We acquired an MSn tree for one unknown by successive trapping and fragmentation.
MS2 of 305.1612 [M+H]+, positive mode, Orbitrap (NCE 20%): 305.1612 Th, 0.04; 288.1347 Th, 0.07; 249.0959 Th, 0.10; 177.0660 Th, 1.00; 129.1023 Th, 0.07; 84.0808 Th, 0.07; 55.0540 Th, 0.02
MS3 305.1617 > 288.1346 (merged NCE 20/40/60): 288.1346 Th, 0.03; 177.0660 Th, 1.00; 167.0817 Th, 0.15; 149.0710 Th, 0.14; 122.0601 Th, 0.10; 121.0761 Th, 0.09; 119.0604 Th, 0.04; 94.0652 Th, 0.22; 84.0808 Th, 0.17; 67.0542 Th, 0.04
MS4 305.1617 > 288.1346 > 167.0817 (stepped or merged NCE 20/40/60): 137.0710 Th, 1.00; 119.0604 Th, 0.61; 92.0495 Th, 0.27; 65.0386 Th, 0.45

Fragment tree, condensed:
C15H21N4O3+ -(H3N)-> C15H18N3O3+ -(C7H7NO)-> C8H11N2O2+
Which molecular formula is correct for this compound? C15H20N4O3
Deduced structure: NC(=O)C1CCCCN1C(=O)Cn1cnc2c(c1=O)CCC2
